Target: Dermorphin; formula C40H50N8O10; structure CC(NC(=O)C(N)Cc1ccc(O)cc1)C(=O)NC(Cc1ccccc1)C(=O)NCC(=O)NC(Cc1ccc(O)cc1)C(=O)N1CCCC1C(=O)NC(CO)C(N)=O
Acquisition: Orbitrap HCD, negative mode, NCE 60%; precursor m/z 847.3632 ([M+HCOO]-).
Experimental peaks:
strong (>30%): 144.077 [C5H10N3O2-] 199.087 [C12H11N2O-] 170.093 [C7H12N3O2-] 250.119 [C12H16N3O3-] 119.050 [C8H7O-] 209.104 [C9H13N4O2-] 153.067 [C7H9N2O2-]
medium (5-30%): 146.061 [C9H8NO-] 203.082 [C11H11N2O2-] 242.093 [C13H12N3O2-] 95.025 [C4H3N2O-] 113.035 [C4H5N2O2-]
